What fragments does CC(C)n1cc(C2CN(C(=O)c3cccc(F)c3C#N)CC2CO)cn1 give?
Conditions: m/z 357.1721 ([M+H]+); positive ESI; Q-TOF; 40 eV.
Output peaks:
80.0501;5.6 81.0454;14.8 106.0655;12.5[C7H8N+] 107.0611;23.3 121.0765;19.2[C7H9N2+] 133.0764;58.4[C8H9N2+] 139.0870;3.7[C7H11N2O+] 148.0198;100.0[C8H3FNO+] 151.0869;4.9[C8H11N2O+] 165.0462;20.6[C8H6FN2O+] 177.0462;19.3[C9H6FN2O+] 203.0623;8.3[C11H8FN2O+] 297.1152;7.3[C16H14FN4O+] 315.1254;8.8[C16H16FN4O2+]
CCS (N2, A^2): 181.4
